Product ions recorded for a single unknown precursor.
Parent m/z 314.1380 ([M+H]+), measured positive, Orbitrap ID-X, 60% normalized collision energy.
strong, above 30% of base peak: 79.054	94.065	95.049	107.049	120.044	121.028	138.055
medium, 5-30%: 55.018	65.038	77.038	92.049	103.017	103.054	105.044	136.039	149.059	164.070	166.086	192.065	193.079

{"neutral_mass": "313.1314", "precursor_ion": "C18H20NO4+", "fragments": "138.055 C7H8NO2+, 121.028 C7H5O2+, 120.044 C7H6NO+, 107.049 C7H7O+, 95.049 C6H7O+, 94.065 C6H8N+, 79.054 C6H7+, 55.018 C3H3O+", "formula": "C18H19NO4", "rdbe": "10", "groups": "ester; amide; benzene ring", "smiles": "CCOC(=O)c1cccc(NC(=O)CCOc2ccccc2)c1", "name": "ethyl 3-(3-phenoxypropanoylamino)benzoate"}
